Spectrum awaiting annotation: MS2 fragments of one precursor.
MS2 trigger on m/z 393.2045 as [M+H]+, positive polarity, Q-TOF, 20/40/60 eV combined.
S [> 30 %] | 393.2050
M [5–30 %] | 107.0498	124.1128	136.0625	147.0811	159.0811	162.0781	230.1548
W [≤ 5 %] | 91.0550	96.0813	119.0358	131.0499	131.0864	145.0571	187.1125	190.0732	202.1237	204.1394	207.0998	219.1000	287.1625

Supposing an [M+H]+ ion, M works out to 393.2045 - 1.0073 = 392.1972 Da.
For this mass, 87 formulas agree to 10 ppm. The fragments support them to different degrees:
C16H27F3N6S +0.6 ppm, 100%
C12H26FN10O2P +2.6 ppm, 100%
C15H26F2N6O4 -2.9 ppm, 100%
C21H24N6O2 +2.9 ppm, 98%
C21H32N2OS2 +4.1 ppm, 100%
Tied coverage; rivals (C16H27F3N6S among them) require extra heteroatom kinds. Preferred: C21H24N6O2, +2.9 ppm, RDBE 13.
Identify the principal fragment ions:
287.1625 C14H19N6O+, loss of C7H6O
230.1548 C15H20NO+, loss of C6H5N5O
202.1237 C13H16NO+, loss of C8H9N5O
162.0781 C7H8N5+, loss of C14H17NO2
159.0811 C11H11O+, loss of C10H14N6O
147.0811 C10H11O+, loss of C11H14N6O
136.0625 C5H6N5+, loss of C16H19NO2; protonated adenine
124.1128 C8H14N+, loss of C13H11N5O2
107.0498 C7H7O+, loss of C14H18N6O
Bond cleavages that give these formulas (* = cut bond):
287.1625 *CC1(*)CCN(C(=O)C(C)n2cnc3c(N)ncnc32)CC1
202.1237 *N1CCC2(CCc3ccccc3O2)CC1
162.0781 *C(C)n1cnc2c(N)ncnc21
136.0625 *n1cnc2c(N)ncnc21
Correct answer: CC(C(=O)N1CCC2(CCc3ccccc3O2)CC1)n1cnc2c(N)ncnc21 with formula C21H24N6O2
